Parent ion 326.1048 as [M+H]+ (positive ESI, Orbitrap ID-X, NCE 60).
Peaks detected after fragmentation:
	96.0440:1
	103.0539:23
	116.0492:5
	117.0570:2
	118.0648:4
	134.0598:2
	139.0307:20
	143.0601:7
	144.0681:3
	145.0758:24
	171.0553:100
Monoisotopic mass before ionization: 325.0982
Key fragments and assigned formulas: 171.0553 C10H7N2O+; 145.0758 C9H9N2+; 103.0539 C8H7+
Can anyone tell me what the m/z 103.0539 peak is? C8H7+
How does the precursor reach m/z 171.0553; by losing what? C8H10ClN
Candidate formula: C18H16ClN3O
Which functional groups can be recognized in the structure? amide; benzene ring; pyridine; aryl chloride
In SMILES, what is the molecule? O=C(NCCc1ccc(Cl)cc1)c1cccn1-c1cccnc1
What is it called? N-[2-(4-CHLOROPHENYL)ETHYL]-1-(PYRIDIN-3-YL)-1H-PYRROLE-2-CARBOXAMIDE
